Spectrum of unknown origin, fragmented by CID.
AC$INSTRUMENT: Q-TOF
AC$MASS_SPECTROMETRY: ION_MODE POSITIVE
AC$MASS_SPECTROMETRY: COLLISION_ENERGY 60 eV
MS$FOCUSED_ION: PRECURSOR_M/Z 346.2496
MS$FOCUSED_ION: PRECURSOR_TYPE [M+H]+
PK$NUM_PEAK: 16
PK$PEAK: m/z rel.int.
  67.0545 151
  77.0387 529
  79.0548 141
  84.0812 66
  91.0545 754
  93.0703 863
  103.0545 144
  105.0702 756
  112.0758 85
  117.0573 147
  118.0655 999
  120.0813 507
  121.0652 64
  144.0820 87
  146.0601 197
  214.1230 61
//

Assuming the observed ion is [M+H]+, M is 346.2496 - 1.0073 = 345.2423 Da.
With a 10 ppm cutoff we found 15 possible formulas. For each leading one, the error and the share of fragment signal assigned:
C20H31N3O2 +2.0 ppm, 100%
C13H28FN9O +6.5 ppm, 76%
C15H29F2N7 -8.5 ppm, 72%
C25H31N -9.6 ppm, 93%
C16H27N9 +9.8 ppm, 97%
Consensus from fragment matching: C20H31N3O2 (+2.0 ppm error, RDBE 7).
Interpreting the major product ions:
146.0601 C9H8NO+, loss of C11H24N2O
120.0813 C8H10N+, loss of C12H22N2O2
118.0655 C8H8N+, loss of C12H24N2O2
105.0702 C8H9+, loss of C12H23N3O2
93.0703 C7H9+, loss of C13H23N3O2
91.0545 C7H7+, loss of C13H25N3O2; benzyl/tropylium
77.0387 C6H5+, loss of C14H27N3O2; phenyl
Structural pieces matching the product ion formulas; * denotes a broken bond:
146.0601 *Cc1ccccc1CNC(*)=O
120.0813 *Cc1ccccc1CN*
118.0655 *Cc1ccccc1CN*
105.0702 *Cc1ccccc1C*
Taken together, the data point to CC1CN(Cc2ccccc2CNC(=O)C2CCC(N)C2)CC(C)O1 (C20H31N3O2).
